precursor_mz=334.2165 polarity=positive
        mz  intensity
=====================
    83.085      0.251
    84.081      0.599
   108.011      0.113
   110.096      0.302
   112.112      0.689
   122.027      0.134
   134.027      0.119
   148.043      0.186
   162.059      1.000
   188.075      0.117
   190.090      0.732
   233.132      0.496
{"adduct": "[M+H]+", "neutral_mass": "333.2086", "candidate_formulas": "C15H31N3O3S (+1.8 ppm), C10H26F3N7O2 (-2.4 ppm), C18H27F4N (+3.8 ppm); 16 CHNOPSFCl formulas within 10 ppm", "formula": "C15H31N3O3S", "fragments": "233.132 C10H21N2O2S+; 190.090 C8H16NO2S+; 162.059 C6H12NO2S+; 148.043 C5H10NO2S+; 112.112 C7H14N+; 110.096 C7H12N+; 84.081 C5H10N+; 83.085 C6H11+", "smiles": "CCC1CN(S(C)(=O)=O)CCC1NC(C)C(=O)N(CC)CC", "name": "N,N-diethyl-2-[(3-ethyl-1-methanesulfonylpiperidin-4-yl)amino]propanamide", "instrument": "Bruker timsTOF Pro 2", "collision_energy": "40 eV", "ccs": "175.5"}
